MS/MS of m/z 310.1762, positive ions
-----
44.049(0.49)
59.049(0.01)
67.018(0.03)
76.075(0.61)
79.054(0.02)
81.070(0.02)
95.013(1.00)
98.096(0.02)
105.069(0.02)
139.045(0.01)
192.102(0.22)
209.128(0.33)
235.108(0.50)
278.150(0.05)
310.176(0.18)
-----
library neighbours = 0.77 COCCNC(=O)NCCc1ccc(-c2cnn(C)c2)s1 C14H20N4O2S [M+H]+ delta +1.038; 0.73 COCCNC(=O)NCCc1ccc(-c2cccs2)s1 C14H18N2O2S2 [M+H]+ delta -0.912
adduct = [M+H]+
formula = C15H23N3O4
groups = amide, methoxy, urea, piperidine, furan
smiles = COCCNC(=O)NCC1CCN(C(=O)c2ccoc2)CC1
instrument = Orbitrap ID-X, MSn scans merged into one pseudo-MS2
collision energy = NCE 20/30/40/60 merged
